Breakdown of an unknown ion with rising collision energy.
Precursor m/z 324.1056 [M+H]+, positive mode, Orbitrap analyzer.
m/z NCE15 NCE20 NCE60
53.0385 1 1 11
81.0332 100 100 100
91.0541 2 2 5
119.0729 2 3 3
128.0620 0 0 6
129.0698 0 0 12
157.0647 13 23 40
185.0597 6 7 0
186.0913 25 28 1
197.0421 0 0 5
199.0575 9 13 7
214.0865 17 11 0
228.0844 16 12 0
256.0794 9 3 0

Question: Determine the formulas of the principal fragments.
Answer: 228.0844 C14H14NS+; 214.0865 C13H12NO2+; 199.0575 C13H11S+; 186.0913 C12H12NO+; 81.0332 C5H5O+; 53.0385 C4H5+
Question: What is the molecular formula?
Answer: C19H17NO2S
Question: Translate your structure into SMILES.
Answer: O=C(NCc1ccco1)C(Sc1ccccc1)c1ccccc1
Question: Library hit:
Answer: N-(2-furylmethyl)-2-phenyl-2-(phenylsulfanyl)acetamide
